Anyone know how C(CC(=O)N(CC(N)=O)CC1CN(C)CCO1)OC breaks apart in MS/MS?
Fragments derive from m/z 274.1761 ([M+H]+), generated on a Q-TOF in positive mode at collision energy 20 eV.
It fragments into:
**above 30% of base peak** 229.155 [C11H21N2O3+] 274.176 [C12H24N3O4+] 112.076 [C6H10NO+] 257.150 [C12H21N2O4+] 188.140 [C8H18N3O2+] 225.124 [C11H17N2O3+] 158.082 [C7H12NO3+]
**5-30%** 197.129 [C10H17N2O2+] 100.040 [C4H6NO2+] 181.135 [C10H17N2O+] 114.091 [C6H12NO+] 143.119 [C7H15N2O+] 100.076 [C5H10NO+] 213.160 [C11H21N2O2+] 242.150 [C11H20N3O3+]
Ion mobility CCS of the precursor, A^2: 156.6
